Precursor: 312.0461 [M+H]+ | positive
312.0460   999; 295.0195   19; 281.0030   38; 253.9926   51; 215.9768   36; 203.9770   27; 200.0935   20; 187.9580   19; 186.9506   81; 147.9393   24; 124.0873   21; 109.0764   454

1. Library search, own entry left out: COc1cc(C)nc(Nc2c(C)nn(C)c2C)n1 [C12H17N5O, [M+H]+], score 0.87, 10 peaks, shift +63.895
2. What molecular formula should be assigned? C11H14BrN5O
3. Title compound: 5-bromo-4-methoxy-N-(1,3,5-trimethyl-1H-pyrazol-4-yl)pyrimidin-2-amine
4. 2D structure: COc1nc(Nc2c(C)nn(C)c2C)ncc1Br
5. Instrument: Bruker timsTOF Pro 2
6. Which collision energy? 20/40/60 eV combined
7. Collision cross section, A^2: 165.5
